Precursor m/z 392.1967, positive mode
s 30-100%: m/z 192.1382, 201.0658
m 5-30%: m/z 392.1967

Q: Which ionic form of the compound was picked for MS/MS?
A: [M+H]+
Q: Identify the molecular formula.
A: C23H25N3O3
Q: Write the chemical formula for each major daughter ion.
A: 201.0658 C11H9N2O2+; 192.1382 C12H18NO+
Q: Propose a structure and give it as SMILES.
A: O=C(CCc1nc2ccccc2c(=O)[nH]1)N1CCC(COc2ccccc2)CC1
Q: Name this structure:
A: 2-{3-oxo-3-[4-(phenoxymethyl)piperidin-1-yl]propyl}-3,4-dihydroquinazolin-4-one
Q: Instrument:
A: Orbitrap ID-X
Q: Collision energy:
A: 20% (normalized)
